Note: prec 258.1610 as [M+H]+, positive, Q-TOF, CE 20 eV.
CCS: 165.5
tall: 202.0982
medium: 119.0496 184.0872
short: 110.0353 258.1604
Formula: C15H19N3O
Smiles: CCC(C)n1nccc1NC(=O)c1cccc(C)c1
